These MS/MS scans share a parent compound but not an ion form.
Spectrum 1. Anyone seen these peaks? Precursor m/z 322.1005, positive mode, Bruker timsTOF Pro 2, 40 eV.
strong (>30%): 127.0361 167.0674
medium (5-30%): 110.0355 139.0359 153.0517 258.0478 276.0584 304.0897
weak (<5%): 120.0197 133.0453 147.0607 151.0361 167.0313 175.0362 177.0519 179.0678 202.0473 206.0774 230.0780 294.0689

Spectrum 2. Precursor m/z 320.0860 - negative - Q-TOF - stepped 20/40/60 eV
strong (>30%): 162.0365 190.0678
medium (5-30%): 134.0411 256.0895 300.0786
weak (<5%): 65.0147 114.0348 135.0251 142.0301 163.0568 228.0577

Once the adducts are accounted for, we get 321.0932 from 322.1005 as [M+H]+; 321.0933 from 320.0860 as [M-H]-.
{"formula": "C15H13F2N3O3", "fragments": "from the [M-H]- precursor, 300.0786 C15H11FN3O3-; 256.0895 C14H11FN3O-; 190.0678 C11H9FNO-; 162.0365 C9H5FNO-", "smiles": "O=C(O)c1cc(NC(=O)C2(c3c(F)cccc3F)CCC2)n[nH]1", "name": "3-[1-(2,6-difluorophenyl)cyclobutaneamido]-1H-pyrazole-5-carboxylic acid"}
